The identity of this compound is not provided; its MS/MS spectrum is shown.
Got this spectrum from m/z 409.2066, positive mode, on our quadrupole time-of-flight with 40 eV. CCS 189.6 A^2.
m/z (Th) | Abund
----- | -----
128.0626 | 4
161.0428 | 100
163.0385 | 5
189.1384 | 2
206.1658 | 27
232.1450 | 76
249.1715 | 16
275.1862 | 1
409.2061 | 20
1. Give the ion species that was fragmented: [M+H]+
2. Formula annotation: C23H28N4OS
3. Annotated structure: CC(NC(=O)NCCC1CCN(c2ccncc2)CC1)c1cc2ccccc2s1
